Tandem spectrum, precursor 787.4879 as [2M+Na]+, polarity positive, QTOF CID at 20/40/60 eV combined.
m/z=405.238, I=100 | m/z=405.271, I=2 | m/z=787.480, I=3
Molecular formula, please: C21H30N6O
Assigned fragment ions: 405.238 C21H30N6NaO+
